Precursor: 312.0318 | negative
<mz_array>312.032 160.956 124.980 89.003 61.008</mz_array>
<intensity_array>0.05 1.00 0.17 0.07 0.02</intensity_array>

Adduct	[M-H]-
Formula	C13H13Cl2N3O2
Precursor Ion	C13H12Cl2N3O2-
Fragments	160.956 C6H3Cl2O-; 124.980 C6H2ClO-; 89.003 C6HO-
Smiles	Cc1cc(NC(=O)COc2ccc(Cl)cc2Cl)n(C)n1
Instrument	Orbitrap ID-X, MSn scans merged into one pseudo-MS2
Collision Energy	merged NCE 20/30/40/60
